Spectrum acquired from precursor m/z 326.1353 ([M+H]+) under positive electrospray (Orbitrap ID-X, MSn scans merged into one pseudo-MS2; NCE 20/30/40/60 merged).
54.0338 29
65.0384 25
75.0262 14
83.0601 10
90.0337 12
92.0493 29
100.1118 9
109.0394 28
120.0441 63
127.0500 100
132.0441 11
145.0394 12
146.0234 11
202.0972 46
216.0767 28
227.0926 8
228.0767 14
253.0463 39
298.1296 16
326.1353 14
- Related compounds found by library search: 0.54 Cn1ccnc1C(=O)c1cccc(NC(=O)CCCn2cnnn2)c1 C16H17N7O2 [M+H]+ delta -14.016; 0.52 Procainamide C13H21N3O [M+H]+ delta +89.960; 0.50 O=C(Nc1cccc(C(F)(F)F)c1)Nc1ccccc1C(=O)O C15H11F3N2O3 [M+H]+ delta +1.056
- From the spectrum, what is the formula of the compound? C15H15N7O2
- Annotate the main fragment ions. 202.0972 C11H12N3O+, 120.0441 C7H6NO+, 109.0394 C5H5N2O+, 92.0493 C6H6N+, 54.0338 C3H4N+
- Molecular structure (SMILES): Cn1ccnc1C(=O)c1ccc(NC(=O)CCn2cnnn2)cc1
